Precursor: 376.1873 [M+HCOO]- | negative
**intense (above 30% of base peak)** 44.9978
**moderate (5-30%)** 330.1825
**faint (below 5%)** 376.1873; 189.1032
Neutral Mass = 331.1896
Candidate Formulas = C15H29ClF3NO (+0.4 ppm), C16H27F2N3S (-0.8 ppm), C18H25N3O3 (-1.5 ppm), C10H27ClFN7O2 (-2.4 ppm), C11H25N9OS (-3.6 ppm); 14 CHNOPSFCl formulas within 5 ppm
Formula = C18H25N3O3
Fragments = 330.1825 C18H24N3O3-
Groups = lactam; alcohol; urea; benzene ring
Smiles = c1ccccc1C1CC(=O)NCCN1C(=O)NC1CCC(O)CC1
Instrument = Orbitrap ID-X
Collision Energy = NCE 15
